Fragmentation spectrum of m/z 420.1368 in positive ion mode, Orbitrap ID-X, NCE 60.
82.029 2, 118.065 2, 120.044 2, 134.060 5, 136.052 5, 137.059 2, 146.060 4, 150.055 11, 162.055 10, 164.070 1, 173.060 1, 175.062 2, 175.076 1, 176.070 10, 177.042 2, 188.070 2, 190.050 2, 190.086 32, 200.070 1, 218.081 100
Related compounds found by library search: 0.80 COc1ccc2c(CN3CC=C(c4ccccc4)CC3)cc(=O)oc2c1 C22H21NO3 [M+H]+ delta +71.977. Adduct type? [M+H]+. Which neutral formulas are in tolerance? C20H19F2N3O5 (+0.6 ppm), C15H28ClF2N3O2S2 (+3.7 ppm), C11H24F2N7O4PS (-5.0 ppm); 98 CHNOPSFCl formulas within 5 ppm. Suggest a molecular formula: C20H19F2N3O5. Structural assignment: O=C(Nc1ccc(OC(F)F)cc1)NC1CC(=O)N(c2ccc3c(c2)OCCO3)C1.
